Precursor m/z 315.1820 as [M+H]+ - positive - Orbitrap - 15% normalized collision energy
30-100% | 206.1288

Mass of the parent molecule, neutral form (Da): 314.1743. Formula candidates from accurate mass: C10H22N10S (-0.8 ppm), C17H22N4O2 (+1.4 ppm), C12H23ClN8 (+4.1 ppm); 14 CHNOPSFCl formulas within 5 ppm. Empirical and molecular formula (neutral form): C17H22N4O2. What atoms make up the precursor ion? C17H23N4O2+. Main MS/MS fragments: 206.1288 C11H16N3O+. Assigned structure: C(Oc1ncccc1C)C1CCN(c2nccnc2OC)CC1.
